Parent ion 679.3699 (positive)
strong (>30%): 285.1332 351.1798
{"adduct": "[2M+Na]+", "formula": "C18H24N4O2", "precursor_ion": "C36H48N8NaO4+", "fragments": "351.1798 C18H24N4NaO2+; 285.1332 C13H18N4NaO2+", "smiles": "Cn1ccnc(N2CCCC(NC(=O)C3CC4C=CC3C4)C2)c1=O", "instrument": "Bruker timsTOF Pro 2", "collision_energy": "40 eV", "ccs": "253.9"}
